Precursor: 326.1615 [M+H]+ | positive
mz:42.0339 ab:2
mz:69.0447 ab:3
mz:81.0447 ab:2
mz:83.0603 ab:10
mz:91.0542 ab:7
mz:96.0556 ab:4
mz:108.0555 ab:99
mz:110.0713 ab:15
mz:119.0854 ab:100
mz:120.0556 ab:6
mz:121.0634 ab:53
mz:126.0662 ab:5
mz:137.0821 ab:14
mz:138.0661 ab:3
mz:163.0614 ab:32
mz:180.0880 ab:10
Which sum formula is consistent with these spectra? C17H19N5O2. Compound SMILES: Cc1cc(-c2nnc(NC(=O)Cc3ccc(C)c(C)c3)o2)n(C)n1. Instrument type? Orbitrap ID-X. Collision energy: NCE 60.
